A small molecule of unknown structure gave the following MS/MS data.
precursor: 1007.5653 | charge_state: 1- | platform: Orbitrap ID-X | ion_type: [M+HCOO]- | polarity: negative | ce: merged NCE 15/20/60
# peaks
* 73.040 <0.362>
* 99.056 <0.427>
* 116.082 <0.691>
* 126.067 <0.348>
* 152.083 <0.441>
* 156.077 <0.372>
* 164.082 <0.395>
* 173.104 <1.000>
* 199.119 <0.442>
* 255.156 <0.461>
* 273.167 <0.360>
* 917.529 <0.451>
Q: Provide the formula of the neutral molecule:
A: C43H74N14O11
Q: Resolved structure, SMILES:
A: CC(C)CC1NC(=O)C(Cc2ccccc2)NC(=O)C(CCN)NC(=O)C(NC(=O)C(CCN)NC(=O)C(N)C(C)O)CCNC(=O)C(C(C)O)NC(=O)C(CCN)NC(=O)C(CCN)NC1=O
Q: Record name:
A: PMBN
